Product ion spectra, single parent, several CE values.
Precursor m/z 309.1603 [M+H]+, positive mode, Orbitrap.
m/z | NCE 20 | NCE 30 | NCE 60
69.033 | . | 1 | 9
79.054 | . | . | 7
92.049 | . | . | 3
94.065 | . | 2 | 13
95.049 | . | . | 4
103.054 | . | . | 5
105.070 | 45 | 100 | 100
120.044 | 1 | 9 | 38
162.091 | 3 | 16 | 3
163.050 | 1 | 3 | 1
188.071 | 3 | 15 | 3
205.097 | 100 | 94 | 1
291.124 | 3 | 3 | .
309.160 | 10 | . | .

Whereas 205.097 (C11H13N2O2+) is the most intense fragment under gentle conditions, 105.070 (C8H9+) prevails under harsh ones.
Formula: C19H20N2O2
Smiles: CC(NC(=O)c1ccc(NC(=O)C2CC2)cc1)c1ccccc1
